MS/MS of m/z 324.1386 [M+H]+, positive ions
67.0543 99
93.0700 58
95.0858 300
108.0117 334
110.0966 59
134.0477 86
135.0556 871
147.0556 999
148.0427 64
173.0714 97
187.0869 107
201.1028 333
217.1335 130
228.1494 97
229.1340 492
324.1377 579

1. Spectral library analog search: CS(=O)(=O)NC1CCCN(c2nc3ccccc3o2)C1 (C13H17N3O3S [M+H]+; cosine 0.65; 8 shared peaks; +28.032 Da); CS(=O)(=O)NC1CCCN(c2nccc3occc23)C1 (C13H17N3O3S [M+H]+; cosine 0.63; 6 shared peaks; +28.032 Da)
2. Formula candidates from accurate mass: C14H26ClNO3S (-2.7 ppm), C15H21N3O3S (+3.0 ppm), C12H19F2N3O5 (+6.3 ppm), C10H21F4N3O2S (+7.0 ppm); 42 CHNOPSFCl formulas within 10 ppm
3. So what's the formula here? C15H21N3O3S
4. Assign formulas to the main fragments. 229.1340 C14H17N2O+, 147.0556 C8H7N2O+, 135.0556 C7H7N2O+
5. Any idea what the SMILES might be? CS(=O)(=O)NCCC1CCCCN1c1nc2ccccc2o1
6. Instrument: Bruker timsTOF Pro 2
7. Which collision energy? 40 eV
8. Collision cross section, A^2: 171.3
